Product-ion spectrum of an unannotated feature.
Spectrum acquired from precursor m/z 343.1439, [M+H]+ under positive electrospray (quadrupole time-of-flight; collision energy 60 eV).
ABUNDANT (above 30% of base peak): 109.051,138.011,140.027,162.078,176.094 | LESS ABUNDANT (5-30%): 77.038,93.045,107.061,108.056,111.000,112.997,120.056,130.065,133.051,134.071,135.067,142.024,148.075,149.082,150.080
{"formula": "C17H19ClN6", "smiles": "Cc1cc(N2CCCN(c3ccccc3Cl)CC2)n2ncnc2n1", "name": "1-(2-chlorophenyl)-4-{5-methyl-[1,2,4]triazolo[1,5-a]pyrimidin-7-yl}-1,4-diazepane"}
